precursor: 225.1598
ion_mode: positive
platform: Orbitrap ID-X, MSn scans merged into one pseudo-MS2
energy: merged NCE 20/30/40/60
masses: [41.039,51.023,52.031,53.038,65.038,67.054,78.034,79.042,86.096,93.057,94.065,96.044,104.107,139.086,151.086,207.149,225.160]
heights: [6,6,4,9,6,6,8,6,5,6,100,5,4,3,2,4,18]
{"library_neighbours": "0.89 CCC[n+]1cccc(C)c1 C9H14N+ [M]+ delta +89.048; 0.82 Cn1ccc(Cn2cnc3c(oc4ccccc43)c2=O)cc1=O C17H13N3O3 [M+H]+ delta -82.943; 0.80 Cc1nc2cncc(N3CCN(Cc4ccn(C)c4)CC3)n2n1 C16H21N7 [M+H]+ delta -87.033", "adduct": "[M+H]+", "candidate_formulas": "C12H20N2O2 (+0.2 ppm), C7H21ClN6 (+4.0 ppm), C9H21FN2O3 (-4.9 ppm)", "formula": "C12H20N2O2", "smiles": "CC(C)C(CO)NC(=O)C(C)n1cccc1"}
